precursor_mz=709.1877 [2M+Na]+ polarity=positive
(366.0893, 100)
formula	C17H17N3O3S
rdbe	11
instrument	Bruker timsTOF Pro 2
collision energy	20 eV
ccs	262.4
